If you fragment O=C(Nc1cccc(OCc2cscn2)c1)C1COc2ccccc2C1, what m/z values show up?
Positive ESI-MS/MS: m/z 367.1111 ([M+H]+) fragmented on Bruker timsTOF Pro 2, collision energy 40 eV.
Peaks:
(98.006 1.00) [C4H4NS+] (133.065 0.31) [C9H9O+] (105.070 0.25) [C8H9+] (207.059 0.21) [C10H11N2OS+] (230.063 0.12)
(70.996 0.09) (250.087 0.06) [C16H12NO2+] (122.060 0.03) [C7H8NO+] (131.049 0.03) [C9H7O+] (204.048 0.03)
(146.061 0.03) [C9H8NO+] (145.065 0.02) [C10H9O+]
Collision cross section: 182.4
